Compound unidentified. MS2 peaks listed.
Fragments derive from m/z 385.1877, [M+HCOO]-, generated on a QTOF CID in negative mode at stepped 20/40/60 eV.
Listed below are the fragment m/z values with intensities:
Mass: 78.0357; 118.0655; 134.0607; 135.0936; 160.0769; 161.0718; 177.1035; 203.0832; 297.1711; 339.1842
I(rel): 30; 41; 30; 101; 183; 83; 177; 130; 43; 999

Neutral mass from [M+HCOO]-: 385.1877 - 44.9982 = 340.1895 Da.
Within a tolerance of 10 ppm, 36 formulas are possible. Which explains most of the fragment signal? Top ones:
C19H24N4O2 -1.3 ppm, 100%
C12H21FN10O +3.3 ppm, 100%
C12H24N10S -3.3 ppm, 100%
C16H25FN4O3 -4.6 ppm, 100%
No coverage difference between C19H24N4O2 and C12H24N10S was observed; formula = C19H24N4O2 (-1.3 ppm, RDBE 10).
Consistent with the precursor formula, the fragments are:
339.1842 C19H23N4O2-, loss of formic acid from the adduct (CH2O2)
297.1711 C17H21N4O-, loss of C3H4O3
203.0832 C11H11N2O2-, loss of C9H14N2O2
177.1035 C10H13N2O-, loss of C10H12N2O3
161.0718 C9H9N2O-, loss of C11H16N2O3
160.0769 C10H10NO-, loss of C10H15N3O3
135.0936 C8H11N2-, loss of C12H14N2O4
Confirmed: CCC(NC(=O)NC(C)c1cccc(NC(C)=O)c1)c1ccncc1 (C19H24N4O2).
